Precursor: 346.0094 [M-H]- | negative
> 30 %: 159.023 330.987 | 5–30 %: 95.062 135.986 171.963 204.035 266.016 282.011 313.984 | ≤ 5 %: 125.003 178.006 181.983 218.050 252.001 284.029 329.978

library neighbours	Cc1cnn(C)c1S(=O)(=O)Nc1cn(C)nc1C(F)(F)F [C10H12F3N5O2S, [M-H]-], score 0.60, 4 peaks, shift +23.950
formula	C12H14ClN3O3S2
neutral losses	CH3 (a methyl radical) to 330.987
rdbe	7
smiles	CCn1cc(S(=O)(=O)Nc2cccc(Cl)c2S(C)=O)cn1
instrument	Bruker timsTOF Pro 2
collision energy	40 eV
ccs	173.5
